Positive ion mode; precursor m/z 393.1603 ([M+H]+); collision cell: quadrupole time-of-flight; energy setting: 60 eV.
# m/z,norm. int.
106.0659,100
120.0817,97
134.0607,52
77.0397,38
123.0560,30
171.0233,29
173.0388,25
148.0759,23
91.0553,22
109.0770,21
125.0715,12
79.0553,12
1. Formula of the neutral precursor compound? C18H24N4O4S
2. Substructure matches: amide, sulfonamide, benzene ring, morpholine, pyrazole
3. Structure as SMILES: Cc1nn(CC(=O)N(C)c2ccccc2)c(C)c1S(=O)(=O)N1CCOCC1
